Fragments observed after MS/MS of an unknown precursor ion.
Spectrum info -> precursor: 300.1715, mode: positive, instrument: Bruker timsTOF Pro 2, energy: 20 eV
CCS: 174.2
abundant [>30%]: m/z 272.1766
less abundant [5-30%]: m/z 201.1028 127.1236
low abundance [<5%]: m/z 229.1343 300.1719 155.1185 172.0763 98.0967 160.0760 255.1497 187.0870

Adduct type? [M+H]+. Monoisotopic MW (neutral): 299.1634. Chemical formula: C17H21N3O2. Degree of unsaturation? 9. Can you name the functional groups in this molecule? lactam; tertiary amine; benzene ring; piperazine. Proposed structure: CC(C)C1C(=O)NCCN1Cc1cc(-c2ccccc2)on1.
